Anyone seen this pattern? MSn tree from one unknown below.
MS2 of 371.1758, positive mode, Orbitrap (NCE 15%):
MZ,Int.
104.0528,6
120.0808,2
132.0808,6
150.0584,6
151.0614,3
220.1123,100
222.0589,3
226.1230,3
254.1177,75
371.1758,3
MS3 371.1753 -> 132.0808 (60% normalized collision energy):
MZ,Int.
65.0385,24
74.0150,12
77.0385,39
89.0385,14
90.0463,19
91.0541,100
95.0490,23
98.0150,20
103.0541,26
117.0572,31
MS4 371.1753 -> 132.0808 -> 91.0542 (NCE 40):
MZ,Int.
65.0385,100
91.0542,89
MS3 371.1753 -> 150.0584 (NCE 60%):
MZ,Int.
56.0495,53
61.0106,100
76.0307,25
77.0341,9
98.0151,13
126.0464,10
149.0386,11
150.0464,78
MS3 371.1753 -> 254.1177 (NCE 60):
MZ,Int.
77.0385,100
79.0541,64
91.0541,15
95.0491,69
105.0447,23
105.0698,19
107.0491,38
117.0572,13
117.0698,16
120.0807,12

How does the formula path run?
C24H23N2O2+ -(C15H13NO2)-> C9H10N+ -(C2H3N)-> C7H7+
C24H23N2O2+ -(C8H7N)-> C16H16NO2+
Adduct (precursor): [M+H]+. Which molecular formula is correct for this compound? C24H22N2O2. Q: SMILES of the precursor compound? O=C(COc1ccccc1)NCC(c1ccccc1)c1c[nH]c2ccccc12.
